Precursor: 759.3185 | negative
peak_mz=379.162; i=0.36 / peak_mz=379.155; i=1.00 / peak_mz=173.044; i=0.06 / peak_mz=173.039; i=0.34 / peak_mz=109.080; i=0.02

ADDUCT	[2M-H]-
FORMULA	C16H24N6O3S
PRECURSOR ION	C32H47N12O6S2-
SMILES	CCn1nccc1N1CCCC(NS(=O)(=O)c2c[nH]c(C(C)C)n2)C1=O
INSTRUMENT	Bruker timsTOF Pro 2
COLLISION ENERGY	20 eV
CCS	259.0
